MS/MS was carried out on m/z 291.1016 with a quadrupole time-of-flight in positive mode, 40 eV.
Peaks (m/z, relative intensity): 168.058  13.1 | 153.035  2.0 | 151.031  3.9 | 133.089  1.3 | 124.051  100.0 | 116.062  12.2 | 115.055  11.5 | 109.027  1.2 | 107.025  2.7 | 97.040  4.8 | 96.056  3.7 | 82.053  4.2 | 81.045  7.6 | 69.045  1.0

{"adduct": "[M+H]+", "neutral_mass": "290.0934", "precursor_ion": "C14H16ClN4O+", "fragments": "168.058 C9H11ClN+; 151.031 C9H8Cl+; 124.051 C5H6N3O+; 116.062 C9H8+; 115.055 C9H7+; 97.040 C4H5N2O+; 82.053 C4H6N2+; 81.045 C4H5N2+", "formula": "C14H15ClN4O", "rdbe": "9", "groups": "urea; benzene ring; pyrazole; aryl chloride", "name": "3-[1-(3-chlorophenyl)cyclopropyl]-1-(1-methyl-1H-pyrazol-4-yl)urea", "smiles": "C(=O)(Nc1cnn(C)c1)NC1(c2cccc(Cl)c2)CC1"}
